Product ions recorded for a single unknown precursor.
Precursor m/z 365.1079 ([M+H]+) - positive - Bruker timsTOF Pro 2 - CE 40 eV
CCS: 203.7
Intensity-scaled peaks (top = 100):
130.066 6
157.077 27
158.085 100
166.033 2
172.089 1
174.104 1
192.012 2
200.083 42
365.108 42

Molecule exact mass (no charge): 364.0994
What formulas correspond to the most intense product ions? 200.083 C11H10N3O+; 158.085 C10H10N2+; 157.077 C10H9N2+
The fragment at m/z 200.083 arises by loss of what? C8H7NOS
Which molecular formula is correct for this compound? C19H16N4O2S
Report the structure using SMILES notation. Cc1oc(-c2cccs2)nc1C(=O)NCc1ccc(-n2ccnc2)cc1
